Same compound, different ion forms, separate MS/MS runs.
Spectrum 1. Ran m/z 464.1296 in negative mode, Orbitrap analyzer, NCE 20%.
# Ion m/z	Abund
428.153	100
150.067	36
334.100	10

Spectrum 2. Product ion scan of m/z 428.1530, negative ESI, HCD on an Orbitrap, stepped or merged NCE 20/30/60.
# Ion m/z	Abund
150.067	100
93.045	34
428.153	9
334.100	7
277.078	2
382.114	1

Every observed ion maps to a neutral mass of 429.1602 from 464.1296 as [M+Cl]-; 429.1603 from 428.1530 as [M-H]-.
Q: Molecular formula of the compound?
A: C24H20FN5O2
Q: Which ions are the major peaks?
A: from the [M+Cl]- precursor, 428.153 C24H19FN5O2-, 334.100 C19H13FN3O2-, 150.067 C7H8N3O-
Q: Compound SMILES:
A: O=C(Cc1cn(-c2ccccc2)nc1-c1ccc(F)cc1)NCC(=O)Nc1cccnc1
